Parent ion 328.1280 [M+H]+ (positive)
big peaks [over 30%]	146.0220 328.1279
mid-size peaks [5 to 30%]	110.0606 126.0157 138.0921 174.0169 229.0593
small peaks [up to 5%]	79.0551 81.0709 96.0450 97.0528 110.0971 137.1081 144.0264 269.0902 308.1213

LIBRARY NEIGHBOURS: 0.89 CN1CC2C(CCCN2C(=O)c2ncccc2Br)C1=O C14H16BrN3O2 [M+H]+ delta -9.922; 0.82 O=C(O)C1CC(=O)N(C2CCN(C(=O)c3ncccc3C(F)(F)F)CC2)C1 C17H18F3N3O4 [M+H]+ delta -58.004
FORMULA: C15H16F3N3O2
FRAGMENTS: 229.0593 C10H8F3N2O+; 174.0169 C7H3F3NO+; 146.0220 C6H3F3N+; 110.0606 C6H8NO+; 97.0528 C5H7NO+
GROUPS: amide, lactam, pyridine, piperidine, trifluoromethyl
SMILES: c1ccc(C(F)(F)F)c(C(=O)N2CCCC3C(=O)N(C)CC32)n1
INSTRUMENT: Bruker timsTOF Pro 2
COLLISION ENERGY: 20/40/60 eV combined
CCS: 168.6
